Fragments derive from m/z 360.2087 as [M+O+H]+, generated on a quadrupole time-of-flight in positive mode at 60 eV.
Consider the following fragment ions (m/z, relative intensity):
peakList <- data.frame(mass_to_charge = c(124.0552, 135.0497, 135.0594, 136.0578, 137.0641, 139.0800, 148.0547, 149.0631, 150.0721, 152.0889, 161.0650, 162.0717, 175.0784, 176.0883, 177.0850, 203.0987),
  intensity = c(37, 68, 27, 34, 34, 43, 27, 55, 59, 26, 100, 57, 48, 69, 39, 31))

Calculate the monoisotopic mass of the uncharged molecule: 343.2060. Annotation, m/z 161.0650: C10H8FN+. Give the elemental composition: C20H26FN3O. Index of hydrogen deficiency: 9. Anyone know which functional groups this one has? phenol, secondary amine, tertiary amine, aniline nitrogen, benzene ring, piperazine, aryl fluoride. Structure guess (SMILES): CC(NCc1cccc(O)c1)c1cc(F)ccc1N1CCN(C)CC1. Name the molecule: 3-[({1-[5-fluoro-2-(4-methylpiperazin-1-yl)phenyl]ethyl}amino)methyl]phenol.
